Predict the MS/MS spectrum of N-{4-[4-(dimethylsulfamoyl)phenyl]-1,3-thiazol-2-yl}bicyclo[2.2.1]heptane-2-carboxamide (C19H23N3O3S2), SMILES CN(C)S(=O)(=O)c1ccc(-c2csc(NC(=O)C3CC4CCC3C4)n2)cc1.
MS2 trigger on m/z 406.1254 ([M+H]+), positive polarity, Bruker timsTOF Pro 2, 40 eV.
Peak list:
(284.053;100)|(176.041;22) = C9H8N2S+|(175.033;5) = C9H7N2S+|(95.086;22) = C7H11+
